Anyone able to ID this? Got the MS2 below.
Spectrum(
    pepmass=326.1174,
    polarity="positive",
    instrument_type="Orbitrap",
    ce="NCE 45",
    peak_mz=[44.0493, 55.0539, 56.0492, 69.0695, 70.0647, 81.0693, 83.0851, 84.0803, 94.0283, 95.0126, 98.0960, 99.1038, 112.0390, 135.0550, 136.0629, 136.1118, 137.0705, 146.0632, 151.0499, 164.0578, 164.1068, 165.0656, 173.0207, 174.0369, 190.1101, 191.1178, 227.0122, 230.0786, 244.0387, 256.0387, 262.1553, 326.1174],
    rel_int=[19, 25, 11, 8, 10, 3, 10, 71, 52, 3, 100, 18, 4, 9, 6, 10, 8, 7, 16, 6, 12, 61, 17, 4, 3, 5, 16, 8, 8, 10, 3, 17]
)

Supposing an [M+H]+ ion, M works out to 326.1174 - 1.0073 = 325.1101 Da.
Mass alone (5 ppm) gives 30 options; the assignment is C14H19N3O4S, error +1.5 ppm, RDBE 7.
Fragment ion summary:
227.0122 C8H7N2O4S+, loss of C6H13N
165.0656 C8H9N2O2+, loss of C6H11NO2S
151.0499 C7H7N2O2+, loss of C7H13NO2S
99.1038 C6H13N+, loss of C8H7N2O4S
98.0960 C6H12N+, loss of C8H8N2O4S
84.0803 C5H10N+, loss of C9H10N2O4S; tetrahydropyridinium (piperidine type)
56.0492 C3H6N+, loss of C11H14N2O4S
55.0539 C4H7+, loss of C10H13N3O4S
44.0493 C2H6N+, loss of C12H14N2O4S
Substructure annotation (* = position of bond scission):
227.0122 *S(=O)(=O)c1ccc(-c2nnc(CC)o2)o1
165.0656 *c1ccc(-c2nnc(CC)o2)o1
151.0499 *Cc1nnc(-c2ccc(*)o2)o1
99.1038 *N1CCCC(C)C1
Conclusion: 1-{[5-(5-ETHYL-1,3,4-OXADIAZOL-2-YL)FURAN-2-YL]SULFONYL}-3-METHYLPIPERIDINE, C14H19N3O4S, CCc1nnc(-c2ccc(S(=O)(=O)N3CCCC(C)C3)o2)o1.
